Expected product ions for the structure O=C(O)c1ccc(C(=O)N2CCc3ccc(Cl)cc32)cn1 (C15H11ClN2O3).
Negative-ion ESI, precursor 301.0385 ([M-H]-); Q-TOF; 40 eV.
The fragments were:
Dominant (over 30%): m/z 152.0266
Intermediate (5 to 30%): m/z 76.0187, 78.0354, 118.0277, 150.0115, 204.0226
Minor (up to 5%): m/z 94.0294, 104.0125
CCS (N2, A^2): 180.2
